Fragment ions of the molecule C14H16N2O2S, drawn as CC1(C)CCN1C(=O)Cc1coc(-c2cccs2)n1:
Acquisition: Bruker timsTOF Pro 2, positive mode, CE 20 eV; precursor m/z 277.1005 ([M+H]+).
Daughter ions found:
209.0385 -- 1.000
221.0384 -- 0.929
192.0120 -- 0.622
277.1006 -- 0.501
164.0174 -- 0.152
223.0348 -- 0.063
211.0342 -- 0.059
194.0095 -- 0.044
69.0701 -- 0.042
